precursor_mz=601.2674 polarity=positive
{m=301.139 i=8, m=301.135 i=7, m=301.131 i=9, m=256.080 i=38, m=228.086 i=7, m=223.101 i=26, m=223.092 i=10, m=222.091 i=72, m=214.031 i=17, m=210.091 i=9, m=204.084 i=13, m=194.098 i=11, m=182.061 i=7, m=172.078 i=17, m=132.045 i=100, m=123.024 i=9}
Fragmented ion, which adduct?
[2M+H]+
What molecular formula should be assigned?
C17H20N2OS
Best-matching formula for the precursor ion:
C34H41N4O2S2+
Which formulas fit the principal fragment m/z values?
301.135 C17H21N2OS+, 256.080 C15H14NOS+, 214.031 C12H8NOS+, 132.045 C8H6NO+
Compute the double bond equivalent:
9
Which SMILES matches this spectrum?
CN(C)Cc1cccc(NC(=O)c2sccc2C2CC2)c1
Which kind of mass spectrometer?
Bruker timsTOF Pro 2
Which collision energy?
60 eV
Collision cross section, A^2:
235.5
